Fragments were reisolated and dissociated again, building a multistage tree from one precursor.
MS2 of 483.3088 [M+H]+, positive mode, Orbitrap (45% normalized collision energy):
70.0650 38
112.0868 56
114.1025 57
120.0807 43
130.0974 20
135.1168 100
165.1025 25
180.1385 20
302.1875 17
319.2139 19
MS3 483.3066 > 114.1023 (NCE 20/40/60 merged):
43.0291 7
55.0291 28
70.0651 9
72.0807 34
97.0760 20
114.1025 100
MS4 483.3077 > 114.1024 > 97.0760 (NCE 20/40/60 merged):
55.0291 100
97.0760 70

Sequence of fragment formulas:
C26H39N6O3+ -(C21H27N3O3)-> C5H12N3+ -(H3N)-> C5H9N2+
FORMULA: C26H38N6O3
SMILES: C1C2CC3CC1CC(C(=O)NC(CCCN=C(N)N)C(=O)NC(Cc1ccccc1)C(N)=O)(C3)C2
